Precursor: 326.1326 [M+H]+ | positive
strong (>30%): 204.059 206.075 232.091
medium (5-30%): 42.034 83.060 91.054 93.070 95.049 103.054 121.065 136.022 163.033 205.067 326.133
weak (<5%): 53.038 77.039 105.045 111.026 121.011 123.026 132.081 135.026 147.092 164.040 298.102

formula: C18H19N3OS
precursor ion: C18H20N3OS+
smiles: Cc1cccc(-n2c(C)nnc2SCCOc2ccccc2)c1
name: 3-methyl-4-(3-methylphenyl)-5-(2-phenoxyethylsulfanyl)-1,2,4-triazole
instrument: Orbitrap ID-X
collision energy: NCE 45
